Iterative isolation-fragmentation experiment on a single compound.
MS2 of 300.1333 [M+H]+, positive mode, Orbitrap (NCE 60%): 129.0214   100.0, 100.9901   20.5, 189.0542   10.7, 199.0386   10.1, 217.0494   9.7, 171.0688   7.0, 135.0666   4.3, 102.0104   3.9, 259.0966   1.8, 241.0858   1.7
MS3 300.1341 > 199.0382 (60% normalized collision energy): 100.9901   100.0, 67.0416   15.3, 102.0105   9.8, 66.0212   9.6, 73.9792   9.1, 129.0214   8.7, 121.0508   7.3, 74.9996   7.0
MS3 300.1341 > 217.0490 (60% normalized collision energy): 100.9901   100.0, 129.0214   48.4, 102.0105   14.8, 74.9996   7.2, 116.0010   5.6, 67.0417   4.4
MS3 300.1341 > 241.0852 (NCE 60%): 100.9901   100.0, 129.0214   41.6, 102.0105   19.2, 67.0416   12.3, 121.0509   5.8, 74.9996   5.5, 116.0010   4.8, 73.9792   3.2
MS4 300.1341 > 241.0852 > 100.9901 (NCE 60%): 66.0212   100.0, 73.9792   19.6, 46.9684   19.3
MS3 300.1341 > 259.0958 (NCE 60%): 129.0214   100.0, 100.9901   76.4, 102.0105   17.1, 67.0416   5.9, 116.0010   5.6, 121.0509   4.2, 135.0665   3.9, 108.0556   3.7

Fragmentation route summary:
C11H19ClN7O+ -(C4H11N3)-> C7H8ClN4O+
C11H19ClN7O+ -(CH5N3)-> C10H14ClN4O+
C11H19ClN7O+ -(C3H5)-> C8H14ClN7O+
MolecularFormula:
C11H18ClN7O
Compound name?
EIPA
What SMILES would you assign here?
CCN(c1nc(N)c(C(=O)N=C(N)N)nc1Cl)C(C)C
